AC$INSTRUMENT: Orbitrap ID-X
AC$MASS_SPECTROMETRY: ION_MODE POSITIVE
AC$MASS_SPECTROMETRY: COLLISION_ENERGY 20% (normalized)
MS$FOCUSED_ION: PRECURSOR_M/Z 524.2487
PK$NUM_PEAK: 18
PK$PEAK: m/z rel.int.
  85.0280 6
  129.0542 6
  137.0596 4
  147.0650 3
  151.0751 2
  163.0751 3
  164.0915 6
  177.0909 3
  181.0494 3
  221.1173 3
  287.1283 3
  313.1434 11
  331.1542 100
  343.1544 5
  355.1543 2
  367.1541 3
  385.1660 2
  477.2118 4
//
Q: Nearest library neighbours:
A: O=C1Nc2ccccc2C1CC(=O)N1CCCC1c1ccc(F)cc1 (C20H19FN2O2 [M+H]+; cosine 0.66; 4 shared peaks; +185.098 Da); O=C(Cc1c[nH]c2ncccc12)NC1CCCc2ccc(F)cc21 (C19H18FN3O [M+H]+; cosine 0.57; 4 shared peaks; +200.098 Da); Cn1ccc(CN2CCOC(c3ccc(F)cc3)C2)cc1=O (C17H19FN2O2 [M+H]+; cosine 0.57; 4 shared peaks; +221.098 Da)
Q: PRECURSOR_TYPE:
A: [M+NH4]+
Q: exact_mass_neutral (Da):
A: 506.2152
Q: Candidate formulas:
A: C20H41ClFN2O5PS (+0.5 ppm), C26H34O10 (-0.6 ppm), C24H40Cl2N2O3S (+2.4 ppm), C20H40Cl2N2O8 (-2.6 ppm); 160 CHNOPSFCl formulas within 5 ppm
Q: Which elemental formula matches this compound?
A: C26H34O10
Q: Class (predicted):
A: Phenylpropanoids and polyketides > 2-arylbenzofuran flavonoids
Q: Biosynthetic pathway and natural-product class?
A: Shikimates and Phenylpropanoids; Lignans
Q: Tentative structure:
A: COc1cc(C2Oc3c(OC)cc(CCCO)cc3C2CO)ccc1OC1OC(C)C(O)C(O)C1O
Q: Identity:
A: Icariside E4
